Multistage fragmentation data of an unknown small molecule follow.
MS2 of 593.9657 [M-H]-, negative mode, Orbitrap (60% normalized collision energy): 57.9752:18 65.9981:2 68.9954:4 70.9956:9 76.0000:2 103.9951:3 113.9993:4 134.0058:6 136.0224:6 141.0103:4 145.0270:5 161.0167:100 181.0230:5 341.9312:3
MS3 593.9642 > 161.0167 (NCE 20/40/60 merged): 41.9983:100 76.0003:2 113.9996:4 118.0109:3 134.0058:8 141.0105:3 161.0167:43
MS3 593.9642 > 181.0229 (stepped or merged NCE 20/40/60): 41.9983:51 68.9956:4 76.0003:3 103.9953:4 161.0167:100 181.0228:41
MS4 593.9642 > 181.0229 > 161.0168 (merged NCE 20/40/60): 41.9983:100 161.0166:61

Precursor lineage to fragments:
C20H13Cl3F6N3O3S- -(C15H10Cl3F4NOS)-> C5H3F2N2O2-
C20H13Cl3F6N3O3S- -(C15H9Cl3F3NOS)-> C5H4F3N2O2- -(FH)-> C5H3F2N2O2-
1. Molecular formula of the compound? C20H14Cl3F6N3O3S
2. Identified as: Lotilaner
3. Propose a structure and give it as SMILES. C1(c2cc(C)c(C(=O)NCC(=O)NCC(F)(F)F)s2)=NOC(c2cc(Cl)c(Cl)c(Cl)c2)(C(F)(F)F)C1
